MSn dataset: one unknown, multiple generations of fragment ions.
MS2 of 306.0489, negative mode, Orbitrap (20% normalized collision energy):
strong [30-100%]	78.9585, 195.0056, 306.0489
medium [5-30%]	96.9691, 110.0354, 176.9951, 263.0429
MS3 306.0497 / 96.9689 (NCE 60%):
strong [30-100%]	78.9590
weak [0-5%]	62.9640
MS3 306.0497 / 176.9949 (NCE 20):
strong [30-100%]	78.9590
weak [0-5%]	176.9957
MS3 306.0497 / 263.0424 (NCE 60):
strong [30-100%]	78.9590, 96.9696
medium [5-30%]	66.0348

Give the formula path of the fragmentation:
C9H13N3O7P-, minus C9H11N3O3 gives H2O4P-
C9H13N3O7P-, minus CHNO gives C8H12N2O6P-
PRECURSOR_TYPE:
[M-H]-
Neutral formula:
C9H14N3O7P
In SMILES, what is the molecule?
Nc1ccn(C2CC(O)C(COP(=O)(O)O)O2)c(=O)n1
Exam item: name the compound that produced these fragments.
[(2R,3S,5R)-3-hydroxy-5-(2-hydroxy-4-iminopyrimidin-1-yl)oxolan-2-yl]methyl dihydrogen phosphate
